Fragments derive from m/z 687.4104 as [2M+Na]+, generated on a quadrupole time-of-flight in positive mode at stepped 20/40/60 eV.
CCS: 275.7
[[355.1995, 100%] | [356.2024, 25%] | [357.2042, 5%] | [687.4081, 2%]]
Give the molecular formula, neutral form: C19H28N2O3. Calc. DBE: 7.
